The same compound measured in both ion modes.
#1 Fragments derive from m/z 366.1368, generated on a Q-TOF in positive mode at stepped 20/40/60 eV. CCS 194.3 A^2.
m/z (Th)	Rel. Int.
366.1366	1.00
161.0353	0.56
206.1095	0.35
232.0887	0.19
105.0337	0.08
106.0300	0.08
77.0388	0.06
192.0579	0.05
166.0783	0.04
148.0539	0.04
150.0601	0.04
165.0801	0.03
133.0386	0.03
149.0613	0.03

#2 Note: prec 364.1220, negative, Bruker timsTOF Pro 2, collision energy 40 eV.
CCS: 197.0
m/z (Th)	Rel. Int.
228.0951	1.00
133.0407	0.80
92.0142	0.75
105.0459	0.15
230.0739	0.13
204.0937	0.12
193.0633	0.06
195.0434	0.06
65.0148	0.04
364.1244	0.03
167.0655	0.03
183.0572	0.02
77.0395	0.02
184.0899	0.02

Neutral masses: 365.1295 from 366.1368 as [M+H]+; 365.1293 from 364.1220 as [M-H]-.
Formula	C19H16FN5O2
Fragments	from the [M-H]- precursor, 230.0739 C12H9FN3O-, 228.0951 C13H11FN3-, 204.0937 C11H11FN3-, 133.0407 C7H5N2O-, 105.0459 C6H5N2-
Smiles	Cc1cc(C)n(-c2ccc(NC(=O)c3cc(-c4ccco4)[nH]n3)cc2F)n1
